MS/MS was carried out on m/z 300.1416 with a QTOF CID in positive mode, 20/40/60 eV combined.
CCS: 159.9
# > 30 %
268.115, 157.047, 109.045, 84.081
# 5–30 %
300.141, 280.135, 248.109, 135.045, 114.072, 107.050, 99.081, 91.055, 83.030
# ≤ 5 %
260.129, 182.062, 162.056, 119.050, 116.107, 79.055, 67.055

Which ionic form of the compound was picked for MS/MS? [M+H]+
Neutral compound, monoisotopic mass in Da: 299.1333
Elemental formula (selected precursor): C15H20F2NO3+
Give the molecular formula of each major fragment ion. 280.135 C15H19FNO3+, 268.115 C14H16F2NO2+, 157.047 C8H7F2O+, 99.081 C6H11O+, 84.081 C5H10N+
Fragment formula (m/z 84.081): C5H10N+
Losses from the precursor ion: FH (hydrogen fluoride) to 280.135; CH4O (methanol) to 268.115
Formula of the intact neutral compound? C15H19F2NO3
rdbe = 6
Functional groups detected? amide; methoxy; benzene ring
What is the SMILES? COCC1CCC1NC(=O)Cc1ccccc1OC(F)F
